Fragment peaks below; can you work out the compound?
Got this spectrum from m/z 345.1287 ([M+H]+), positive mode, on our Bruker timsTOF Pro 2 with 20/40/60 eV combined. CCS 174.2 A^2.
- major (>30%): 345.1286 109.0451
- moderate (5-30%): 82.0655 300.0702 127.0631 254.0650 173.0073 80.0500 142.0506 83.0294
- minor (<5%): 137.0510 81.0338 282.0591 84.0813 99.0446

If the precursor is [M+H]+, then M = 345.1287 - 1.0073 = 344.1214 Da.
For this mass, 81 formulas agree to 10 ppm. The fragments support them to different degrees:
C14H19F2N4O2P +0.2 ppm, 100%
C9H25N6O2PS2 -1.1 ppm, 98%
C13H15F3N6O2 +1.6 ppm, 98%
C15H21FN2O4S +2.4 ppm, 100%
Fragment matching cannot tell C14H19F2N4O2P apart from C15H21FN2O4S; the correct formula is C15H21FN2O4S (+2.4 ppm, RDBE 6).
Explained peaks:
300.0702 C13H15FNO4S+, loss of dimethylamine or ethylamine (C2H7N)
254.0650 C12H13FNO2S+, loss of C3H9NO2
127.0631 C6H9NO2+, loss of C9H13FNO2S
109.0451 C7H6F+, loss of C8H16N2O4S; fluorobenzyl
82.0655 C5H8N+, loss of C10H14FNO4S
These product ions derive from Cc1ccc(S(=O)(=O)N2CC(C(=O)O)CC(N(C)C)C2)cc1F, molecular formula C15H21FN2O4S.
